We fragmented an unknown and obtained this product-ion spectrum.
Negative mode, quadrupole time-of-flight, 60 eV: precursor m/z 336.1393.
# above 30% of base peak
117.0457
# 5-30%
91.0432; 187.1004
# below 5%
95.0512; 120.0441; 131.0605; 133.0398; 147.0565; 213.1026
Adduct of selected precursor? [M-H]-
Which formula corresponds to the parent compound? C16H23N3O3S
Deduced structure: CN(C)S(C)(=O)=NC(=O)c1ccc(NC(=O)C2CC2(C)C)cc1
